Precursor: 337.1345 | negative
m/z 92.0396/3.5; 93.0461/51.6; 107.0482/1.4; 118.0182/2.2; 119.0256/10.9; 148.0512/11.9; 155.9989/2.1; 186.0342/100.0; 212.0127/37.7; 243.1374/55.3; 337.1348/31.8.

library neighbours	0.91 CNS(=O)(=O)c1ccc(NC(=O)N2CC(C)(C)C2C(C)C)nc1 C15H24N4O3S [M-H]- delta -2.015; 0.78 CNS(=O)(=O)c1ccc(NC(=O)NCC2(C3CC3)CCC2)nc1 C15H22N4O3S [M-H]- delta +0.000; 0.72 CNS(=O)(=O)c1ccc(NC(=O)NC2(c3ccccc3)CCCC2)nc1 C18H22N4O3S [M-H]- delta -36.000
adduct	[M-H]-
formula	C15H22N4O3S
fragments	243.1374 C14H17N3O-, 212.0127 C7H6N3O3S-, 186.0342 C6H8N3O2S-, 148.0512 C7H6N3O-, 119.0256 C6H3N2O-, 93.0461 C5H5N2-, 92.0396 C5H4N2-
smiles	CNS(=O)(=O)c1ccc(NC(=O)N2CCC3CCCCC32)nc1
instrument	Bruker timsTOF Pro 2
collision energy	40 eV
ccs	187.3
